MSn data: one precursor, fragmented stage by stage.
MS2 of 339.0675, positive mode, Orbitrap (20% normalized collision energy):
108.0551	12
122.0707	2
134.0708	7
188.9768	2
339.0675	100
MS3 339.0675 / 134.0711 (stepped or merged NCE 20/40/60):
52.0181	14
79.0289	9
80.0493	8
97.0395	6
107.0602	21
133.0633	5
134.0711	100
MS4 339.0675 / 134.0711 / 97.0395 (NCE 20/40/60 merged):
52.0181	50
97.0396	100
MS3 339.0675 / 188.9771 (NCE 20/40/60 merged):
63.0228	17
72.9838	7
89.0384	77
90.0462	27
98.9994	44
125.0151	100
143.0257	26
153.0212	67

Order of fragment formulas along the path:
C14H16ClN4O2S+, minus C7H8ClNO2S gives C7H8N3+
C14H16ClN4O2S+, minus C7H10N4 gives C7H6ClO2S+
1. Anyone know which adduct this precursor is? [M+H]+
2. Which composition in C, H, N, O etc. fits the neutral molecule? C14H15ClN4O2S
3. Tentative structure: C1C(NS(=O)(=O)c2ccc(C)c(Cl)c2)CN1c1cnccn1
4. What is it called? 3-chloro-4-methyl-N-[1-(pyrazin-2-yl)azetidin-3-yl]benzene-1-sulfonamide
